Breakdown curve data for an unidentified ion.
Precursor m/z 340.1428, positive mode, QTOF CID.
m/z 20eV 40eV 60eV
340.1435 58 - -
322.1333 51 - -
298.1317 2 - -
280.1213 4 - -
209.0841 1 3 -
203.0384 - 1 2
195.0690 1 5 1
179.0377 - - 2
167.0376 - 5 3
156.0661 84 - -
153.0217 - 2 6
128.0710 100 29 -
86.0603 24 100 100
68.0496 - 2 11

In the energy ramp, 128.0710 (C6H10NO2+) starts as the base peak and 86.0603 (C4H8NO+) ends as it.
Selected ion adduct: [M+H]+
Which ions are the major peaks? 322.1333 C16H21ClN3O2+, 156.0661 C7H10NO3+, 128.0710 C6H10NO2+, 86.0603 C4H8NO+, 68.0496 C4H6N+
Determine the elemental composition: C16H22ClN3O3
Q: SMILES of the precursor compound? CCCNc1ccc(Cl)cc1NC(=O)C1CC(O)CN1C(C)=O
